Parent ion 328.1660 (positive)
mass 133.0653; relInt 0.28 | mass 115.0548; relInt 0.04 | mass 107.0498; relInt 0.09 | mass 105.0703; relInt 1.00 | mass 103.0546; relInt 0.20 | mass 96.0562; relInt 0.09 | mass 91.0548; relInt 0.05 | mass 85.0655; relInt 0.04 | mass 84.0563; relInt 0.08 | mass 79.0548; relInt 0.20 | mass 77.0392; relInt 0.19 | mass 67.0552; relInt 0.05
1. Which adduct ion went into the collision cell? [M+H]+
2. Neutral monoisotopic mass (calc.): 327.1583
3. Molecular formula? C18H21N3O3
4. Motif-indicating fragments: 91.0548 = benzyl/tropylium; 77.0392 = phenyl
5. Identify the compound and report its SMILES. O=C(Nc1cnn(CC2CCCO2)c1)C1COc2ccccc2C1
6. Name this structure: N-{1-[(oxolan-2-yl)methyl]-1H-pyrazol-4-yl}-3,4-dihydro-2H-1-benzopyran-3-carboxamide
7. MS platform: Bruker timsTOF Pro 2
8. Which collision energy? 60 eV
9. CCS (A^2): 183.7
